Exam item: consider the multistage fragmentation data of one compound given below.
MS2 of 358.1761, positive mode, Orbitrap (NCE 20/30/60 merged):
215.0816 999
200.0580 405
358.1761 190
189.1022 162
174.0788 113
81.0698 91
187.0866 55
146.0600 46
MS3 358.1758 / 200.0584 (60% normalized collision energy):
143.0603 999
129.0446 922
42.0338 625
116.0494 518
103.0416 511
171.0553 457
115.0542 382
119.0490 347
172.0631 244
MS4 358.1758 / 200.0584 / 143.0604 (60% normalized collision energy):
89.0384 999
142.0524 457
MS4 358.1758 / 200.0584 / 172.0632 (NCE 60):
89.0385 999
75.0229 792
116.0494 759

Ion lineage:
C19H24N3O4+, minus C8H16NO2 gives C11H8N2O2+, minus C2HO2 gives C9H7N2+
C19H24N3O4+, minus C8H16NO2 gives C11H8N2O2+, minus CO gives C10H8N2O+
Adduct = [M+H]+
Formula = C19H23N3O4
Smiles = n1(C)cc(C(=O)NC2CCC(C(=O)O)CC2)c(-c2ccccc2OC)n1
